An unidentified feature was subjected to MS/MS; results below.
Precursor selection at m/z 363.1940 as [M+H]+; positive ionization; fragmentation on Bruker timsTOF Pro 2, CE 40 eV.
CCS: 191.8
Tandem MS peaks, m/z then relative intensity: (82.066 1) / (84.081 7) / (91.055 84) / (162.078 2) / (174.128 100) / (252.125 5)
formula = C20H22N6O
smiles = c1cccc(CN2CCCCC2C(=O)Nc2cnn(-c3ncccn3)c2)c1
